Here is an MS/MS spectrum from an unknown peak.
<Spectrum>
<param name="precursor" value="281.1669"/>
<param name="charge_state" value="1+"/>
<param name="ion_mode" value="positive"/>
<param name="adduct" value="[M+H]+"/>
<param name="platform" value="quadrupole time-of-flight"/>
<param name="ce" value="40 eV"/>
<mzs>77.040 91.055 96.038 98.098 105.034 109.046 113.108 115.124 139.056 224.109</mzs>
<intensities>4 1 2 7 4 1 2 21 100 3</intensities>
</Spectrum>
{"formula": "C15H21FN2O2", "smiles": "CC1CN(C(=O)Cc2ccc(OC)c(F)c2)CC(C)N1"}
